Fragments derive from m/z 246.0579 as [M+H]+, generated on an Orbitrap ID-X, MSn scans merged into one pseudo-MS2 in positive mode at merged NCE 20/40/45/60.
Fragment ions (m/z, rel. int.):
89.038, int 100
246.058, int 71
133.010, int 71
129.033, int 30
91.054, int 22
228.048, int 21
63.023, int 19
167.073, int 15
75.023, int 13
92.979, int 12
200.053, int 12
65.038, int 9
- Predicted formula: C13H11NO2S
- Suggested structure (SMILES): O=C(O)c1sc(C2CC2)nc1-c1ccccc1
